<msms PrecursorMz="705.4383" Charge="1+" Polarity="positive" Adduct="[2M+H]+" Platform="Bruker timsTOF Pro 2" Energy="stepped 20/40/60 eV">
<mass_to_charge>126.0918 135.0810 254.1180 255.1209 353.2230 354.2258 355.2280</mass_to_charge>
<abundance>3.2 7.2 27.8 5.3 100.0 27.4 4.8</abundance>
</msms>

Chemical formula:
C22H28N2O2
What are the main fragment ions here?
353.2230 C22H29N2O2+, 254.1180 C16H16NO2+, 135.0810 C9H11O+
functional_groups:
amide; aniline nitrogen; benzene ring
Write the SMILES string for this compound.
c1cccc(CNc2ccc(C(=O)N3CCCCCC3)cc2)c1OCC
